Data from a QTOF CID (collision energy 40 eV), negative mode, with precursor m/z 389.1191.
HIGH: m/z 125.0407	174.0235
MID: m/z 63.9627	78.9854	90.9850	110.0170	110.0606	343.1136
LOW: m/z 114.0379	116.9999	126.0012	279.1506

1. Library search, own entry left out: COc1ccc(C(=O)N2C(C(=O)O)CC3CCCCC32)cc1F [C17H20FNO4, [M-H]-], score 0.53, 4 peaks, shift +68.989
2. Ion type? [M+HCOO]-
3. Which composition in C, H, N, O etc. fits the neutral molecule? C15H21FN2O4S
4. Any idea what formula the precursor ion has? C16H22FN2O6S-
5. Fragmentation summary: 343.1136 C15H20FN2O4S-, 174.0235 C6H8NO3S-, 125.0407 C7H6FO-, 110.0170 C6H3FO-, 90.9850 C2H3O2S-
6. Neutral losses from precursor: CH2O2 (formic acid from the adduct) to 343.1136
7. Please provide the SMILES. COc1ccc(CN(C)C(=O)NCC2CCS(=O)(=O)C2)cc1F
